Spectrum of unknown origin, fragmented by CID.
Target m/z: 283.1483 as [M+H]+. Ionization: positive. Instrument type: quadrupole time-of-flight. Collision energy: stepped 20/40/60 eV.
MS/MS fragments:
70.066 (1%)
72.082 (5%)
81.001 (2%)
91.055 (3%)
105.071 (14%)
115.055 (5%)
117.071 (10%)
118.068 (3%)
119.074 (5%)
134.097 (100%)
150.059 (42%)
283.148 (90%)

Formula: C14H22N2O2S
Does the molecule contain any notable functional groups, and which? tertiary amine, sulfonamide, benzene ring
Structure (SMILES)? CC(C)(CNS(C)(=O)=O)N1CCc2ccccc2C1
